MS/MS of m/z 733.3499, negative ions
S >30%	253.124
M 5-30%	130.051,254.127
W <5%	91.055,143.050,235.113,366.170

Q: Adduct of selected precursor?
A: [2M-H]-
Q: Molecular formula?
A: C22H25NO4
Q: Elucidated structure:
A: O=C(O)C1COCCN1C(=O)CC(Cc1ccccc1)Cc1ccccc1
Q: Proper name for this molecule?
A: 4-(3-benzyl-4-phenylbutanoyl)morpholine-3-carboxylic acid
Q: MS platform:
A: Bruker timsTOF Pro 2
Q: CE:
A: 60 eV
Q: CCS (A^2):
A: 267.0
